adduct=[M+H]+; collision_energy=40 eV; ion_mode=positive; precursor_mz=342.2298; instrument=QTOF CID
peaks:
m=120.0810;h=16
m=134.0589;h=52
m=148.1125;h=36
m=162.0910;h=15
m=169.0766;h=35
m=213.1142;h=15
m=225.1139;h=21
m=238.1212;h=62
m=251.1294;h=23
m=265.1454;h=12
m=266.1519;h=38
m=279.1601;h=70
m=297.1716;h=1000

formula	C19H27N5O
groups	alcohol; tertiary amine; aniline nitrogen; benzene ring; pyrrolidine; pyrimidine
smiles	C1(CO)CCCN1c1cc(NCC(c2ccccc2)N(C)C)ncn1
